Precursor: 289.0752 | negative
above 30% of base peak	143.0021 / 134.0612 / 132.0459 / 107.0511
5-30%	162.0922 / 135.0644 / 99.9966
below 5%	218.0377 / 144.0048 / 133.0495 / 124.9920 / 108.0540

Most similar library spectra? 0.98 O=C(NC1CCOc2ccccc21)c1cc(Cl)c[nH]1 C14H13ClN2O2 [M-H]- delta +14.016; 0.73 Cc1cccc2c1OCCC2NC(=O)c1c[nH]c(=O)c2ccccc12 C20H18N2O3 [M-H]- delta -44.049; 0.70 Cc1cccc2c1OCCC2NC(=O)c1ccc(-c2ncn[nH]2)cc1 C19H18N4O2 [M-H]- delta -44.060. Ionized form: [M-H]-. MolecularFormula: C15H15ClN2O2. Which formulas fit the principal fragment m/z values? 143.0021 C5H4ClN2O-, 134.0612 C8H8NO-, 107.0511 C7H7O-. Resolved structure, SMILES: Cc1cccc2c1OCCC2NC(=O)c1cc(Cl)c[nH]1. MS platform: Bruker timsTOF Pro 2. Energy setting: 40 eV. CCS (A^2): 173.5.
